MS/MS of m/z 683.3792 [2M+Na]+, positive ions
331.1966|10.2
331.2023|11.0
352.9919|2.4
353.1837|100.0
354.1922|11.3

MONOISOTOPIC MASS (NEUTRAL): 330.1943
What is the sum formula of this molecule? C19H26N2O3
MS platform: Bruker timsTOF Pro 2
Which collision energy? 20 eV
Collision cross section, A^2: 259.8
